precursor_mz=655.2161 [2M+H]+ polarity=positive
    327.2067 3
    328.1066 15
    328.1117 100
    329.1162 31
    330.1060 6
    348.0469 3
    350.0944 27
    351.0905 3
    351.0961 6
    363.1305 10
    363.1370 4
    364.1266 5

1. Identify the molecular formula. C17H17N3O2S
2. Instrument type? Bruker timsTOF Pro 2
3. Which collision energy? 20 eV
4. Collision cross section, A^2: 242.5
